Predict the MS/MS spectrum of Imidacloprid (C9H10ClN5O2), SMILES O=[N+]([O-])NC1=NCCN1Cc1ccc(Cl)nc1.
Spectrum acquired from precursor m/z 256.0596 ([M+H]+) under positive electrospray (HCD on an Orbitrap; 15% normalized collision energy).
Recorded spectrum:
ProductMz abundance
===================
84.0554   27
128.0261  11
174.0903  13
175.0980  90
209.0592  100
210.0670  36
212.0587  31
256.0599  36
